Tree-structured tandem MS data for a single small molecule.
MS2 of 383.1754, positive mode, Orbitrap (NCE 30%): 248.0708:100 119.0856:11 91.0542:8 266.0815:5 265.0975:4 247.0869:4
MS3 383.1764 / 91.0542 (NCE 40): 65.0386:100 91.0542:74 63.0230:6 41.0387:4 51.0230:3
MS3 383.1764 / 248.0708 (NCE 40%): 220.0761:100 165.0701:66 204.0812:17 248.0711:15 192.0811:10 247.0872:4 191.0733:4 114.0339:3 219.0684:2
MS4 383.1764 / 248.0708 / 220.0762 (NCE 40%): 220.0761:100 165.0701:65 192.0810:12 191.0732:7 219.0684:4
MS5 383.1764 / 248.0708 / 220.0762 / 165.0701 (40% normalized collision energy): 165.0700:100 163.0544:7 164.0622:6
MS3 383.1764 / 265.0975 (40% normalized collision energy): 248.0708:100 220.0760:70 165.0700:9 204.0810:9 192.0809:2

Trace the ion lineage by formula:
C25H23N2O2+, minus C18H16N2O2 gives C7H7+
C25H23N2O2+, minus C9H13N gives C16H10NO2+, minus CO gives C15H10NO+, minus C2HNO gives C13H9+
C25H23N2O2+, minus C9H10 gives C16H13N2O2+
Question: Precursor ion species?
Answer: [M+H]+
Question: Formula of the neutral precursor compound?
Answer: C25H22N2O2
Question: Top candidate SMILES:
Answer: CCC(NC(=O)c1c(O)c(-c2ccccc2)nc2ccccc12)c1ccccc1
